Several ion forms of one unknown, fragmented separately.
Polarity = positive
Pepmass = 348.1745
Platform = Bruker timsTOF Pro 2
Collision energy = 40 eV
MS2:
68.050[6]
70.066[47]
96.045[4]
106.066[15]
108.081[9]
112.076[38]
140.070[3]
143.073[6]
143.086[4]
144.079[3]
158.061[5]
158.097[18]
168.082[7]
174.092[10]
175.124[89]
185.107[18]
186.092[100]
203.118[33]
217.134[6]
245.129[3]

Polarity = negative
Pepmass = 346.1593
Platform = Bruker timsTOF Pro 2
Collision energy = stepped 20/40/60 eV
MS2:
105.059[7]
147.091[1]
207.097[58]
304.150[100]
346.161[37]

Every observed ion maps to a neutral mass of 347.1672 from 348.1745 as [M+H]+, 347.1666 from 346.1593 as [M-H]-.
1. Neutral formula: C18H25N3O2S
2. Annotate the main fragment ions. from the [M+H]+ precursor, 203.118 C12H15N2O+; 186.092 C12H12NO+; 175.124 C11H15N2+; 112.076 C6H10NO+; 70.066 C4H8N+
3. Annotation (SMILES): CC(=O)N1CCCC1C(=O)Nc1cccc(CN2CCSCC2)c1
